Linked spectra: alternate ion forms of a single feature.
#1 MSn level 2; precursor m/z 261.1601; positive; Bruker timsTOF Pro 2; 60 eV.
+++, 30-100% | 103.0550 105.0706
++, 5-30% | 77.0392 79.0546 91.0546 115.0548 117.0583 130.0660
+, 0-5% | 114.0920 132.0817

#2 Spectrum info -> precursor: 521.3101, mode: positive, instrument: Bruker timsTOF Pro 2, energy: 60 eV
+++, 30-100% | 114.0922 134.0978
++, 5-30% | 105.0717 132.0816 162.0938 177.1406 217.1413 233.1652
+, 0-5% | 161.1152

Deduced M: 260.1528 from 261.1601 as [M+H]+; 260.1514 from 521.3101 as [2M+H]+.
FORMULA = C15H20N2O2
FRAGMENTS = from the [M+H]+ precursor, 130.0660 C9H8N+, 105.0706 C8H9+, 103.0550 C8H7+, 91.0546 C7H7+, 77.0392 C6H5+
SMILES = CCC(=O)N1CCCNC(=O)C1Cc1ccccc1
